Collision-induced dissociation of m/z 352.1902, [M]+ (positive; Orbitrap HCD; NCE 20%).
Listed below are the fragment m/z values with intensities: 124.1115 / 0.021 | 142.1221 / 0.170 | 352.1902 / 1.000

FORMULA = C22H26NO3+
FRAGMENTS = 142.1221 C8H16NO+
SMILES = C[N+]12CCC(CC1)C(OC(=O)C(O)(c1ccccc1)c1ccccc1)C2
